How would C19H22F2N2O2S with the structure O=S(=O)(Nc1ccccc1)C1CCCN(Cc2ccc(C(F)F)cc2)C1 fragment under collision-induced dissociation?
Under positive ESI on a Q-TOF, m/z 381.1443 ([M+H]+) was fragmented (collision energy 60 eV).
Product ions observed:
over 30%: [91.0548	141.0514]
5 to 30%: [101.0392	121.0454]
up to 5%: [82.0659	84.0814	167.0673]
